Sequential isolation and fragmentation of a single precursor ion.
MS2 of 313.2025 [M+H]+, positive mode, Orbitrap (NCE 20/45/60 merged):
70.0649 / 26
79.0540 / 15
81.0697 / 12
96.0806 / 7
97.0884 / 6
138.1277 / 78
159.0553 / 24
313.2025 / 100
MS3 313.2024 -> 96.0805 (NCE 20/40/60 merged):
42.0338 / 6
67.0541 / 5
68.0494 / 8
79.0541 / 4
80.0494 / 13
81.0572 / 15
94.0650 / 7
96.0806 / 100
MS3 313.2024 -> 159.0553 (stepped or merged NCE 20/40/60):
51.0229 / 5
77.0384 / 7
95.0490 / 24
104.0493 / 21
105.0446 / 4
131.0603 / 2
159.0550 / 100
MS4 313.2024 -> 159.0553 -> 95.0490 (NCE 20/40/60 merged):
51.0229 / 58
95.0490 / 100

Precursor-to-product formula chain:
C18H25N4O+ -(C12H15N3O)-> C6H10N+
C18H25N4O+ -(C9H18N2)-> C9H7N2O+
Formula	C18H24N4O
Class	Indazoles
Smiles	CN1C2CCCC1CC(NC(=O)c1nn(C)c3ccccc13)C2
Name	granisetron
